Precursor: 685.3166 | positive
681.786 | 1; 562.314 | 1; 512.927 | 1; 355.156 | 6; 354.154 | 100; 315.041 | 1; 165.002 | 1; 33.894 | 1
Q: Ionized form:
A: [2M+Na]+
Q: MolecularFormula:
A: C16H21N5O3
Q: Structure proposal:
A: Cc1noc(C(NC(=O)Nc2cnccc2C)C2CCOCC2)n1
Q: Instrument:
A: Bruker timsTOF Pro 2
Q: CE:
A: 20 eV
Q: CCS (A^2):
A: 261.0
